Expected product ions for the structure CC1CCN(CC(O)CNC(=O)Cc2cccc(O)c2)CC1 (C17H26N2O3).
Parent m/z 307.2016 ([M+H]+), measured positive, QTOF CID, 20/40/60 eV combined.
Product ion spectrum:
peak	Peak m/z	Int.	Annotation
1	307.202	999	C17H27N2O3+
2	138.128	434	C9H16N+
3	107.049	431	C7H7O+
4	208.097	249	C11H14NO3+
5	112.113	90	C7H14N+
6	289.192	77	C17H25N2O2+
7	96.081	68	C6H10N+
8	77.039	56	C6H5+
9	156.139	48	C9H18NO+
10	94.066	47	C6H8N+
11	100.113	30	C6H14N+
12	79.055	22	C6H7+
Ion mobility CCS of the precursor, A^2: 174.4
